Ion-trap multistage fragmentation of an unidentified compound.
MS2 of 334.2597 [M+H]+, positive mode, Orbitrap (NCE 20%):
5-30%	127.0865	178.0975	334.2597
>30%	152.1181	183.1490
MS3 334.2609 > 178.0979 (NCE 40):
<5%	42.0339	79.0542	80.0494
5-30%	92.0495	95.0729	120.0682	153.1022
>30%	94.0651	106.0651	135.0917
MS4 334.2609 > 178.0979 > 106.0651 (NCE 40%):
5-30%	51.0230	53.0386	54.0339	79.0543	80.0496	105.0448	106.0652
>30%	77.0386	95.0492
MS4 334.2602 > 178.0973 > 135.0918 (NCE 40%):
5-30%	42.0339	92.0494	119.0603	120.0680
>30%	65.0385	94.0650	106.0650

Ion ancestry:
C18H32N5O+ -(C9H20N2)-> C9H12N3O+ -(C2H4N2O)-> C7H8N+
C18H32N5O+ -(C9H20N2)-> C9H12N3O+ -(CHNO)-> C8H11N2+
What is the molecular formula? C18H31N5O. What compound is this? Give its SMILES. C1CN(C(C)(C)C)CCC1NC(=O)NCc1cccc(N(C)C)n1.
